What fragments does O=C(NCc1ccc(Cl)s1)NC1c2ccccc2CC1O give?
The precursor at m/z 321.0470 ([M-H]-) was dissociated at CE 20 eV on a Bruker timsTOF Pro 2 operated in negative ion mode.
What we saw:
mz: [110.008,130.066,135.986,146.059,146.063,148.077,152.005,171.966,174.056,267.059,285.072,303.037]
intensity: [82.2,100.0,39.0,2.2,2.4,77.3,4.8,38.6,58.0,18.3,2.8,74.4]
assignment: ["C5H4NS-","C9H8N-","C6H2NOS-",null,null,"C9H10NO-","C6H4N2OS-",null,"C10H8NO2-","C15H11N2OS-","C15H13N2O2S-","C15H12ClN2OS-"]
CCS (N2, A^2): 175.1
